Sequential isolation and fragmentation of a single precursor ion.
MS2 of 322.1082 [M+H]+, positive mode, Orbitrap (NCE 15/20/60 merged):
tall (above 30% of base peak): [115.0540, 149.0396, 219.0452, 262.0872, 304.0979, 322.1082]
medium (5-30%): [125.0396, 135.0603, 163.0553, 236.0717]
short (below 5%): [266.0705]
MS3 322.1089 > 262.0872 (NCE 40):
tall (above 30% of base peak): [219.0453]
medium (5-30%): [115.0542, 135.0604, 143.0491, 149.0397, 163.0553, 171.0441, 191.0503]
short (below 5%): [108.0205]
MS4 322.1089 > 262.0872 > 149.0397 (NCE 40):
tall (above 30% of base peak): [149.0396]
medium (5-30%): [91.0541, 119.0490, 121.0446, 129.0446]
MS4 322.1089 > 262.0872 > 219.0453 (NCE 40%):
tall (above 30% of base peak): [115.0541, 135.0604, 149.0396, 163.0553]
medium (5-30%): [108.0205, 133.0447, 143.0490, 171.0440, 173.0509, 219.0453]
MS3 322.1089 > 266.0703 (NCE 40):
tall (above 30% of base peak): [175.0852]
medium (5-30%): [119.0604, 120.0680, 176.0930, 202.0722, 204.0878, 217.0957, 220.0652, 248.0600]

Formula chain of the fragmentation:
C16H17FNO5+ -(C2H4O2)-> C14H13FNO3+ -(C2H5N)-> C12H8FO3+
Q: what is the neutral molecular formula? C16H16FNO5. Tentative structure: CC(CC(=O)O)NC(=O)c1ccc(COc2ccc(F)cc2)o1.
